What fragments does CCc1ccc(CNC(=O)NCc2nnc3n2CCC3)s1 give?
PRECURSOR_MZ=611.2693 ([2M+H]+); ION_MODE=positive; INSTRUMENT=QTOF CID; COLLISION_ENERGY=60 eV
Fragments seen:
91.0546,4 / 92.0595,2 / 122.0719,46 C6H8N3+ / 125.0425,100 C7H9S+
126.0415,2 / 139.0983,81 C6H11N4+ / 165.0778,56 C7H9N4O+ / 182.1044,38 C7H12N5O+
Collision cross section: 236.5
